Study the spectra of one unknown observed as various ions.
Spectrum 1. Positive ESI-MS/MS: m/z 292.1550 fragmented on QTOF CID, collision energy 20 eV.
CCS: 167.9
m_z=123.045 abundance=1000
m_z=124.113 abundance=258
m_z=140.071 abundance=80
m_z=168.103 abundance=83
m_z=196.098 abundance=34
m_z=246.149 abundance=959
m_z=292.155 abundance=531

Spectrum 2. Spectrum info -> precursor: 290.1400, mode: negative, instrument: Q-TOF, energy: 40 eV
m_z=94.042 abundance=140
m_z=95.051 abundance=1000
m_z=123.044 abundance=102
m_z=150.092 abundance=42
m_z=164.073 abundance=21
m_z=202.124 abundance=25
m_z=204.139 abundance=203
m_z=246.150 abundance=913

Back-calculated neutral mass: 291.1477 from 292.1550 as [M+H]+, 291.1473 from 290.1400 as [M-H]-.
Q: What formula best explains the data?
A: C16H21NO4
Q: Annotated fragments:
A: from the [M+H]+ precursor, 246.149 C15H20NO2+; 168.103 C9H14NO2+; 140.071 C7H10NO2+; 124.113 C8H14N+; 123.045 C7H7O2+
Q: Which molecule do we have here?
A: 1-(4,5-dimethylfuran-2-carbonyl)-octahydro-1H-indole-2-carboxylic acid
Q: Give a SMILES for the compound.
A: Cc1cc(C(=O)N2C(C(=O)O)CC3CCCCC32)oc1C
